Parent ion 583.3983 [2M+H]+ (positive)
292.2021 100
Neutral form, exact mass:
291.1947
Which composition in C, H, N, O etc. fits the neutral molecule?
C16H25N3O2
Instrument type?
Bruker timsTOF Pro 2
Energy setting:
40 eV
Collision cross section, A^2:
254.7
